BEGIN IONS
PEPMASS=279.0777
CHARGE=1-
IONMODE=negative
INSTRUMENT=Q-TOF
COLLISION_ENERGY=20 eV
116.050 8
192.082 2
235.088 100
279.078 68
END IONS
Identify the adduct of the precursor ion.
[M-H]-
Which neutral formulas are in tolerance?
C16H12N2O3 (+0.7 ppm), C11H13ClN6O (+3.7 ppm), C10H14F2N2O5 (-7.5 ppm), C12H18ClFO4 (-10.0 ppm); 36 CHNOPSFCl formulas within 10 ppm
MolecularFormula:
C16H12N2O3
Give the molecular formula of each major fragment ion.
235.088 C15H11N2O-, 116.050 C8H6N-
Record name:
3-(1H-indole-7-amido)benzoic acid
Translate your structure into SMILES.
c1ccc(C(=O)O)cc1NC(=O)c1cccc2cc[nH]c12
